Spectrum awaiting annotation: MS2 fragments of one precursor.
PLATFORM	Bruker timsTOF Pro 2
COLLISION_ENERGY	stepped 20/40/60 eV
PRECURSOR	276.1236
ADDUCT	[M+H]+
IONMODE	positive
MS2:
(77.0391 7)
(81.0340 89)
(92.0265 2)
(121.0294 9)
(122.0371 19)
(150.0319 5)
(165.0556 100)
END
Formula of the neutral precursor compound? C15H17NO4
Assigned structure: COc1c(OC)cccc1C(=O)N(C)Cc1ccco1
